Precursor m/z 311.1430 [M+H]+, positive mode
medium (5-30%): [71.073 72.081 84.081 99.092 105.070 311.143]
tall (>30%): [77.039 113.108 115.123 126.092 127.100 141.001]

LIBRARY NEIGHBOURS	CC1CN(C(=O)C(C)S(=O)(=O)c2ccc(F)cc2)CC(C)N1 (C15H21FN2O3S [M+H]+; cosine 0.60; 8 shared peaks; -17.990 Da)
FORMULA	C15H22N2O3S
SMILES	CCN1CCN(C(=O)C(C)S(=O)(=O)c2ccccc2)CC1
INSTRUMENT	Bruker timsTOF Pro 2
COLLISION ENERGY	40 eV
CCS	167.1
